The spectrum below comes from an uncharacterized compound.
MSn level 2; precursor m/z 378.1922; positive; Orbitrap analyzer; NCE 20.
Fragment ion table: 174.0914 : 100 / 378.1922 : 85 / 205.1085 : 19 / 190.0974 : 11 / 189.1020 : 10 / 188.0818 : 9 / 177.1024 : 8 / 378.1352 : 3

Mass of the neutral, [M+H]+ basis: 378.1922 - 1.0073 = 377.1849 Da
Elemental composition C21H23N5O2 (-0.7 ppm, RDBE 13), picked from 29 formulas within 5 ppm.
Assign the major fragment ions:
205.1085 C10H13N4O+, loss of C11H11NO
190.0974 C10H12N3O+, loss of C11H12N2O
189.1020 C11H13N2O+, loss of C10H11N3O
188.0818 C10H10N3O+, loss of C11H14N2O
177.1024 C10H13N2O+, loss of C11H11N3O
174.0914 C11H12NO+, loss of C10H12N4O
Cleavage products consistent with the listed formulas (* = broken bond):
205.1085 *NC(=O)c1cc2c(C)nn(C)c2nc1C
190.0974 *C(=O)c1cc2c(C)nn(C)c2nc1C
189.1020 *NC(C)c1ccc2c(c1)CCC(=O)N2
188.0818 *C(=O)c1cc2c(C)nn(C)c2nc1C
Formula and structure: C21H23N5O2; Cc1nc2c(cc1C(=O)NC(C)c1ccc3c(c1)CCC(=O)N3)c(C)nn2C
